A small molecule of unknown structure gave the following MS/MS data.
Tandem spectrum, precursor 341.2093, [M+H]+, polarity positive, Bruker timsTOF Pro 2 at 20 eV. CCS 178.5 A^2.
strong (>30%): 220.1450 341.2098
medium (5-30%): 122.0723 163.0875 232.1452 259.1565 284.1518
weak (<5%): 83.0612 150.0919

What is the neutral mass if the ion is [M+H]+? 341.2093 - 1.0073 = 340.2020 Da.
formula_candidates=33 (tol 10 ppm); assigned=C18H24N6O; error=+2.5 ppm; rdbe=10
Annotated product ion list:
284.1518 C15H18N5O+, loss of C3H7N
259.1565 C14H19N4O+, loss of C4H6N2
232.1452 C13H18N3O+, loss of C5H7N3
220.1450 C12H18N3O+, loss of C6H7N3
163.0875 C9H11N2O+, loss of C9H14N4
122.0723 C6H8N3+, loss of C12H17N3O
These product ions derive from Cc1cnc(NCC2CCC(=O)N(C3CC3)C2c2nccn2C)nc1, molecular formula C18H24N6O.
